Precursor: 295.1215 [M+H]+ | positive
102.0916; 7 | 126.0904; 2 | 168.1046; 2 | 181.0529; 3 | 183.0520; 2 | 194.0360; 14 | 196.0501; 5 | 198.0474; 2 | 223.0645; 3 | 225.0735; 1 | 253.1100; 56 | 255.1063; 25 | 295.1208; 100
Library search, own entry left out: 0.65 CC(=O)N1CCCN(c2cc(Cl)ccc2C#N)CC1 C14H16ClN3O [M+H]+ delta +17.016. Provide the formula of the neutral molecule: C15H19ClN2O2. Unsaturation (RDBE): 7. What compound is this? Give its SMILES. CC1(CNC2CC(=O)N(c3ccccc3Cl)C2)COC1. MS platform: Bruker timsTOF Pro 2. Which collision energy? 20 eV. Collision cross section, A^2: 167.1.
